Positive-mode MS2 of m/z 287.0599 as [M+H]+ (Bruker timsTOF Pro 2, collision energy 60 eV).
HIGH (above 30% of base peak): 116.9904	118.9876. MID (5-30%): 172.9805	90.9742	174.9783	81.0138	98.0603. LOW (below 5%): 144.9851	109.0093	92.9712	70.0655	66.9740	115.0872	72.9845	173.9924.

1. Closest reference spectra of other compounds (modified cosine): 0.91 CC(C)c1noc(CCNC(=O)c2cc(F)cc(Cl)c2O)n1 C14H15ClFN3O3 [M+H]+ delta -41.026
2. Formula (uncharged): C12H12ClFN2O3
3. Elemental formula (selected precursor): C12H13ClFN2O3+
4. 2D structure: CN1CCC(NC(=O)c2cc(F)cc(Cl)c2O)C1=O
